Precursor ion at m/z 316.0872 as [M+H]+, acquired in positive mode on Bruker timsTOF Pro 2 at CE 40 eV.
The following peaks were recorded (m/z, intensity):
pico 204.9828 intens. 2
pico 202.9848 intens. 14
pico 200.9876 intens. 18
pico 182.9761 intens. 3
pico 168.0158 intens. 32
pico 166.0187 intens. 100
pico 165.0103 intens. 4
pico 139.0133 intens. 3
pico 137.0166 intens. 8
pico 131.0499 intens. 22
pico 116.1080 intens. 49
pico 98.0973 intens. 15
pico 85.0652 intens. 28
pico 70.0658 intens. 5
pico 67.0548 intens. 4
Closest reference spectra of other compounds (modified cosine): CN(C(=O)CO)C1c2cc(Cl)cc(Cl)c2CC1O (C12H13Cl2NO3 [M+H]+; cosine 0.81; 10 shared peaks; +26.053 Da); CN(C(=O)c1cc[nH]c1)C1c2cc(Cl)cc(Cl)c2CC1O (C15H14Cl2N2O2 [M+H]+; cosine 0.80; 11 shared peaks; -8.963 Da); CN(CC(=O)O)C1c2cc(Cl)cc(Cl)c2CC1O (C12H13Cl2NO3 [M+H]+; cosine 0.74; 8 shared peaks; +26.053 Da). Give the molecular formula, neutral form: C15H19Cl2NO2. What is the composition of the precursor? C15H20Cl2NO2+. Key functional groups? alcohol; tertiary amine; benzene ring; aryl chloride. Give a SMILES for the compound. CN(CC1CCCO1)C1c2cc(Cl)cc(Cl)c2CC1O. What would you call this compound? 4,6-dichloro-1-{methyl[(oxolan-2-yl)methyl]amino}-2,3-dihydro-1H-inden-2-ol.
